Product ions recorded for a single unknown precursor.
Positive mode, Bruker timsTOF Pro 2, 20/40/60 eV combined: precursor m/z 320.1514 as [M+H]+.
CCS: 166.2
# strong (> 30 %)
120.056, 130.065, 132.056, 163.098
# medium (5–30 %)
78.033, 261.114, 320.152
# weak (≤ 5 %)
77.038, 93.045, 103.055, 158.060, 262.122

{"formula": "C18H17N5O", "smiles": "CN(Cc1nnc2ccccn12)C(=O)Cc1c[nH]c2ccccc12"}
